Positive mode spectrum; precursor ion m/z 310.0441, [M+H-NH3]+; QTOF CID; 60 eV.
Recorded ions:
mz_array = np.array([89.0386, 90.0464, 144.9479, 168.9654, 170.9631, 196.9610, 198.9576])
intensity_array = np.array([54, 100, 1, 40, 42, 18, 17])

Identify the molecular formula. C14H19BrN2O2
Structure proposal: Cc1ccc(C(=O)N(CC(N)=O)CC(C)C)c(Br)c1
Best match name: 2-[1-(2-bromo-4-methylphenyl)-N-(2-methylpropyl)formamido]acetamide
